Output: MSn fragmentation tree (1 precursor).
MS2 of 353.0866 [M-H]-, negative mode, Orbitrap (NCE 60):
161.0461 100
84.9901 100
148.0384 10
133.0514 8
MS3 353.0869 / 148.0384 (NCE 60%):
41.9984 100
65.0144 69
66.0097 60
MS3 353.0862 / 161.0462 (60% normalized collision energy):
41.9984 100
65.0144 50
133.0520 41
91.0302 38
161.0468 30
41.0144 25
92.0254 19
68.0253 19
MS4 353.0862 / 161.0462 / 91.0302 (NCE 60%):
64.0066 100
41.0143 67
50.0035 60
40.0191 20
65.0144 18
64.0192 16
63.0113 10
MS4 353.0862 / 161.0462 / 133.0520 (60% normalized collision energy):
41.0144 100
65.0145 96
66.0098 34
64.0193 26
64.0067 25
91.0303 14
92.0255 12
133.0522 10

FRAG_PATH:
C15H12F3N4O3-, minus C8H7F3O2 gives C7H5N4O-, minus CO gives C6H5N4-
1. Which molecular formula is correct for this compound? C15H13F3N4O3
2. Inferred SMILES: n1oc2ncnc(NC(CO)c3ccccc3OC(F)(F)F)c2c1C
